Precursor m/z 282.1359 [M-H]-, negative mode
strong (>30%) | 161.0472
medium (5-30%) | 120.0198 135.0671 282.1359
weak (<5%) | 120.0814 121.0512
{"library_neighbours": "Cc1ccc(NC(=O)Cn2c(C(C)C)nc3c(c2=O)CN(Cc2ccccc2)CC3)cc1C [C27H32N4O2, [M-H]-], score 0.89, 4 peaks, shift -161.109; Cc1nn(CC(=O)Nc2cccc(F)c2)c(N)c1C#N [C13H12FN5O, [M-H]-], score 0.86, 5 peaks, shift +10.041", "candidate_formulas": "C15H17N5O (-0.5 ppm), C14H22ClN3O (-6.9 ppm), C11H25NO5S (-7.7 ppm); 16 CHNOPSFCl formulas within 10 ppm", "formula": "C15H17N5O", "fragments": "161.0472 C7H5N4O-, 135.0671 C6H7N4-, 120.0814 C8H10N-", "groups": "amide, nitrile, benzene ring, pyrazole", "smiles": "Cc1ccc(C)c(NC(=O)Cn2nc(C)c(C#N)c2N)c1", "instrument": "Bruker timsTOF Pro 2", "collision_energy": "20 eV", "ccs": "182.6"}
